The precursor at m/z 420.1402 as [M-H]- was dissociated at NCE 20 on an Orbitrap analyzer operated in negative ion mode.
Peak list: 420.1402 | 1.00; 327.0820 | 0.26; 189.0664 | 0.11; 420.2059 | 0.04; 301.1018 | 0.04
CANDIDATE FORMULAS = C15H27F3NO7P (-0.6 ppm), C14H23F4N3O7 (+0.6 ppm), C20H24FN3O4S (+0.8 ppm), C22H25ClFNO4 (+4.4 ppm); 83 CHNOPSFCl formulas within 5 ppm
FORMULA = C20H24FN3O4S
FRAGMENTS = 327.0820 C14H16FN2O4S-, 189.0664 C10H9N2O2-
SMILES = CCN(CC)S(=O)(=O)c1cc(C(=O)NC(C)C(=O)Nc2ccccc2)ccc1F
